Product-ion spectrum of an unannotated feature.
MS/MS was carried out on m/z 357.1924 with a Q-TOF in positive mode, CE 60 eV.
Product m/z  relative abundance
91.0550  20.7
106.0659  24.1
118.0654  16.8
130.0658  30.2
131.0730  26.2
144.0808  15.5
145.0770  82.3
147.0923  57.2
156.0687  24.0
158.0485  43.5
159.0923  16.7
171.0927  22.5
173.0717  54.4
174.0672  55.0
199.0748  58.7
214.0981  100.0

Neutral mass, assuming [M+H]+: 357.1924 - 1.0073 = 356.1851 Da.
Of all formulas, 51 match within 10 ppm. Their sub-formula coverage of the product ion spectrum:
C19H24N4O3 +0.8 ppm, 100%
C13H25N8O2P +3.7 ppm, 100%
C17H21FN8 -6.2 ppm, 93%
Tie-break: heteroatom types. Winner C19H24N4O3 (+0.8 ppm, RDBE 10); runner-up C13H25N8O2P needs more element kinds.
Key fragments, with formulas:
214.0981 C12H12N3O+, loss of C7H13NO2
199.0748 C13H11O2+, loss of C6H14N4O
174.0672 C9H8N3O+, loss of C10H17NO2
173.0717 C10H9N2O+, loss of C9H16N2O2
158.0485 C9H6N2O+, loss of C10H19N2O2
147.0923 C9H11N2+, loss of C10H14N2O3
145.0770 C9H9N2+, loss of C10H16N2O3
131.0730 C9H9N+, loss of C10H16N3O3
130.0658 C9H8N+, loss of C10H17N3O3
We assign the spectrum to (3R,4S)-1-[3-(benzyloxy)propanoyl]-4-(1-methyl-1H-pyrazol-4-yl)pyrrolidine-3-carboxamide, formula C19H24N4O3, SMILES Cn1cc(C2CN(C(=O)CCOCc3ccccc3)CC2C(N)=O)cn1.
